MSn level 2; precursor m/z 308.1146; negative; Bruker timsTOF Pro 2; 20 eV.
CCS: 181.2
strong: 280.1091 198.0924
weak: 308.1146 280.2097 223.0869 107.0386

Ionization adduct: [M-H]-
Possible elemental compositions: C13H19ClF3N3 (-0.3 ppm), C16H15N5O2 (-2.3 ppm), C11H18F3N5S (-5.3 ppm); 29 CHNOPSFCl formulas within 10 ppm
Determine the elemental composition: C16H15N5O2
Main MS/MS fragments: 198.0924 C13H12NO-
Functional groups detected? amide, benzene ring
Inferred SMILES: N(C(=O)Cn1cnnn1)c1ccc(Oc2cccc(C)c2)cc1
